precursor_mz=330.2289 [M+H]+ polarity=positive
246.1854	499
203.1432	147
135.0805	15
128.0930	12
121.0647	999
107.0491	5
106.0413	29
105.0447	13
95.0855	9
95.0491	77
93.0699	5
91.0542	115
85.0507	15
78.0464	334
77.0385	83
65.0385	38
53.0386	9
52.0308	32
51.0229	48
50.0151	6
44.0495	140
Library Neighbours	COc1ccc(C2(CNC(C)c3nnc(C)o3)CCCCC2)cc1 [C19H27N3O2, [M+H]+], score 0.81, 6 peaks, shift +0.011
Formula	C18H27N5O
Groups	methoxy, secondary amine, benzene ring
Smiles	COc1ccc(C2(CNC(C)c3nnnn3C)CCCCC2)cc1
Instrument	Orbitrap ID-X, MSn scans merged into one pseudo-MS2
Collision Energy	merged NCE 15/20/30/40/60
